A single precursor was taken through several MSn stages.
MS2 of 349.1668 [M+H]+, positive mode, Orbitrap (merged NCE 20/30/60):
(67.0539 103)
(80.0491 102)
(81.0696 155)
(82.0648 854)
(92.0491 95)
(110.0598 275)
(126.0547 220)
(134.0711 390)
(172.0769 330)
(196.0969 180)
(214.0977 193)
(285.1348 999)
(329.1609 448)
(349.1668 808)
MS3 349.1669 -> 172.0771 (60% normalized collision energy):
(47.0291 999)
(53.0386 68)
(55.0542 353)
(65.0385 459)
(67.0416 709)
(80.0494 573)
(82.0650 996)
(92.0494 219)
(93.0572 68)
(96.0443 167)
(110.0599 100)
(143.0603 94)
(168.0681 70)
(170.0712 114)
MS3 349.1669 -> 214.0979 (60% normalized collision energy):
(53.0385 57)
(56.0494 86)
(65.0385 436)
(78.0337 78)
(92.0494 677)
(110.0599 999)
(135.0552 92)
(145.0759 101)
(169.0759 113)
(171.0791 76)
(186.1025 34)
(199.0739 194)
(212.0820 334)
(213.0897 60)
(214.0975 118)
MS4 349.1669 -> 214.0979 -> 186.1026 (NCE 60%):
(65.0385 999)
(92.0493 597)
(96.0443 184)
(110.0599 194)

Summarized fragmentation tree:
C17H22FN4O3+ -(C9H11N3O)-> C8H11FNO2+
C17H22FN4O3+ -(C5H10FNO2)-> C12H12N3O+ -(CO)-> C11H12N3+
Question: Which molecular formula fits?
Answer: C17H21FN4O3
Question: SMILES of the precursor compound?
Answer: Cc1cccc(-c2noc(CC3CCN(C(=O)OCCF)CC3)n2)n1
